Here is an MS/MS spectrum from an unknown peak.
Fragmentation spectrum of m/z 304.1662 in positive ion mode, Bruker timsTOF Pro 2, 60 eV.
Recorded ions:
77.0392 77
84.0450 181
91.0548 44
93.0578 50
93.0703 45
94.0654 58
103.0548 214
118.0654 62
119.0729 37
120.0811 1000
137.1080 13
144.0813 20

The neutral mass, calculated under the [M+H]+ assumption, is 304.1662 - 1.0073 = 303.1589 Da.
Of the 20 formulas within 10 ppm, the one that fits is C16H21N3O3 (+2.1 ppm, RDBE 8).
Top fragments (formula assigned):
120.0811 C8H10N+, loss of C8H12N2O3
118.0654 C8H8N+, loss of C8H14N2O3
103.0548 C8H7+, loss of C8H15N3O3
94.0654 C6H8N+, loss of C10H14N2O3
93.0703 C7H9+, loss of C9H13N3O3
93.0578 C6H7N+, loss of C10H15N2O3
91.0548 C7H7+, loss of C9H15N3O3; benzyl/tropylium
84.0450 C4H6NO+, loss of C12H16N2O2
77.0392 C6H5+, loss of C10H17N3O3; phenyl
Structural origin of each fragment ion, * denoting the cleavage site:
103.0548 *CCc1ccc(*)cc1
94.0654 *Nc1ccc(*)cc1
93.0703 *Cc1ccc(*)cc1
93.0578 *Nc1ccc(*)cc1
Spectrum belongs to N-[2-(4-acetamidophenyl)ethyl]-2-(5-oxopyrrolidin-2-yl)acetamide (C16H21N3O3); structure given as CC(=O)Nc1ccc(CCNC(=O)CC2CCC(=O)N2)cc1.
